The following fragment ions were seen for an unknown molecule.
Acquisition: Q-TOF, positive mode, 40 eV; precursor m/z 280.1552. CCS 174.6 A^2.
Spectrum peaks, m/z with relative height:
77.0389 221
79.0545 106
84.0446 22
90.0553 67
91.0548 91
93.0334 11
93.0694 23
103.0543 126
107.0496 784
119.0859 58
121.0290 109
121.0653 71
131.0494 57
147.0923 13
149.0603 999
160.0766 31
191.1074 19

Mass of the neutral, [M+H]+ basis: 280.1552 - 1.0073 = 279.1479 Da
Candidates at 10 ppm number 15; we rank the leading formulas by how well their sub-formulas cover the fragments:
C15H21NO4 +3.1 ppm, 99%
C13H18FN5O -5.8 ppm, 57%
C15H22ClN3 -8.2 ppm, 53%
C8H18FN7O3 +8.6 ppm, 49%
C8H21N7O2S +0.6 ppm, 43%
C15H21NO4 (+3.1 ppm, RDBE 6) gives the best fit to the product ions.
Candidate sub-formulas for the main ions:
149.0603 C9H9O2+, loss of C6H13NO2
121.0653 C8H9O+, loss of C7H13NO3
107.0496 C7H7O+, loss of C8H15NO3
103.0543 C8H7+, loss of C7H15NO4
91.0548 C7H7+, loss of C8H15NO4; benzyl/tropylium
79.0545 C6H7+, loss of C9H15NO4
77.0389 C6H5+, loss of C9H17NO4; phenyl
Interpreted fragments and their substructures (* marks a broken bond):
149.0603 *C(=O)CCOc1ccc(*)cc1
107.0496 *COc1ccc(*)cc1
79.0545 *c1ccc(*)cc1
77.0389 *c1ccc(*)cc1
Record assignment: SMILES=COC(=O)CNC(=O)CCOc1ccc(C(C)C)cc1; formula=C15H21NO4
